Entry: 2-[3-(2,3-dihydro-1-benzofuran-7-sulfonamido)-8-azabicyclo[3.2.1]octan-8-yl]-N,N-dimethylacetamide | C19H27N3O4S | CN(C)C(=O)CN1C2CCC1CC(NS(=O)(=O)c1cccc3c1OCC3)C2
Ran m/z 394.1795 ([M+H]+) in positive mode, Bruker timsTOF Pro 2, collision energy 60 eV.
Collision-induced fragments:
67.0427	23
80.0502	58
81.0581	79
82.0660	999
91.0548	121
94.0660	24
96.0817	84
109.0766	29
119.0501	102
122.0970	41
135.0450	30
167.0174	28
183.0124	55
CCS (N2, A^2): 197.8
